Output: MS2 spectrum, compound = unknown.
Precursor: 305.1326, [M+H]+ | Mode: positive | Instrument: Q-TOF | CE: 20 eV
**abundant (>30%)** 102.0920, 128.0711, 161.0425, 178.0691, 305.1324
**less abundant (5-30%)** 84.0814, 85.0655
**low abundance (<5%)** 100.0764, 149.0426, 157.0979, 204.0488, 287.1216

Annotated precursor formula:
C16H21N2O2S+
What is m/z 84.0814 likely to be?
C5H10N+
Neutral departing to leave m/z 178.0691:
C6H9NO2
Formula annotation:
C16H20N2O2S
2D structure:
C(Cc1csc2ccccc12)NC(=O)N1CCCC1CO
